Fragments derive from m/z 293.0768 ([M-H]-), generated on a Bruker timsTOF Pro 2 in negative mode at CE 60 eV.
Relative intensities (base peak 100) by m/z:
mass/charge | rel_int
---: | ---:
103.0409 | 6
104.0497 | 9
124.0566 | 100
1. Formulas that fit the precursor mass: C14H15FN2O2S (+0.8 ppm), C13H17ClF2O3 (+2.2 ppm), C11H13F3N2O4 (+4.5 ppm); 49 CHNOPSFCl formulas within 10 ppm
2. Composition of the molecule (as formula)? C14H15FN2O2S
3. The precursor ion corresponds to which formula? C14H14FN2O2S-
4. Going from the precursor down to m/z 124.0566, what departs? C7H7NO2S
5. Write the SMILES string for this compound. Cc1cc(CSCC(=O)Nc2ccc(C)c(F)c2)on1
